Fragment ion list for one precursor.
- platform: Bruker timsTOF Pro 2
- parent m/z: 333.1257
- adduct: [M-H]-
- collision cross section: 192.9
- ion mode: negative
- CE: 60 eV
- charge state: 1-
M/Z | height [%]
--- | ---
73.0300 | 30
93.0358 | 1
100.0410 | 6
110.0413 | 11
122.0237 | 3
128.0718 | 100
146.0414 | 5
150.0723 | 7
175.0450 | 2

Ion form [M-H]-; neutral M computed as 333.1257 + 1.0073 = 334.1330.
Formula: C17H19FN2O4, +0.3 ppm, RDBE 9 (one of 64 candidates at 10 ppm).
Assigned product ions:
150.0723 C9H9FN-, loss of C8H9NO4
128.0718 C6H10NO2-, loss of C11H8FNO2
110.0413 C6H5FN-, loss of C11H13NO4
100.0410 C4H6NO2-, loss of C13H12FNO2
73.0300 C3H5O2-, loss of C14H13FN2O2
So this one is 2-{N-cyclopropyl-1-[1-(4-fluorophenyl)-2-oxopyrrolidin-3-yl]formamido}propanoic acid, C17H19FN2O4, with SMILES CC(C(=O)O)N(C(=O)C1CCN(c2ccc(F)cc2)C1=O)C1CC1.
